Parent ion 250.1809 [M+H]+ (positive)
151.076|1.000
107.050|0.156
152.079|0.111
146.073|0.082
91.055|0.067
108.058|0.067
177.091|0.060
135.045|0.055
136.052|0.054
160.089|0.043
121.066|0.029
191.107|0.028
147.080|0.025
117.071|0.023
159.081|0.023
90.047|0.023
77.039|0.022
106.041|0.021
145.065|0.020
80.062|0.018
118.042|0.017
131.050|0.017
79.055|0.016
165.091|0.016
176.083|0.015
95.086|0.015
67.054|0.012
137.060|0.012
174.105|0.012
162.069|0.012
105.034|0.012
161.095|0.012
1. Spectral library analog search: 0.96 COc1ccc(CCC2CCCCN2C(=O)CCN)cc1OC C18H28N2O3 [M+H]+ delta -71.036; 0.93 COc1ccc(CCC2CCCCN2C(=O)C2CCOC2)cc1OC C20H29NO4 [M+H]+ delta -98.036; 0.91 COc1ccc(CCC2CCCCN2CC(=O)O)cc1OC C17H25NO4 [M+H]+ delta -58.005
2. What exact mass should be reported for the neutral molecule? 249.1729
3. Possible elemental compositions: C8H23N7S (+0.2 ppm), C12H24FNO3 (-1.6 ppm), C15H23NO2 (+3.0 ppm), C10H24ClN5 (+6.4 ppm), C8H20FN7O (+9.2 ppm)
4. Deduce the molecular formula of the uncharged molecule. C15H23NO2
5. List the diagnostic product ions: 121.066 = methoxybenzyl; 107.050 = hydroxybenzyl; 91.055 = benzyl/tropylium
6. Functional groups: methoxy; secondary amine; benzene ring; piperidine
7. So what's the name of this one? 2-[2-(3,4-dimethoxyphenyl)ethyl]piperidine
8. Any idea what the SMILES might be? C1CCNC(CCc2ccc(OC)c(OC)c2)C1
9. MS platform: Bruker timsTOF Pro 2
10. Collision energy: 40 eV
11. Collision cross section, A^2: 158.5
